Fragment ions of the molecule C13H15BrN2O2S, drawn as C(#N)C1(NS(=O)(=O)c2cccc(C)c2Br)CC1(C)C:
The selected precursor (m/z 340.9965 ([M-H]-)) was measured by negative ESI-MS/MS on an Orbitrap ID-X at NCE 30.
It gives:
Short: 340.998 [C13H14BrN2O2S-] | Tall: 78.918 [Br-]; 142.881; 232.928 [C7H6BrO2S-]
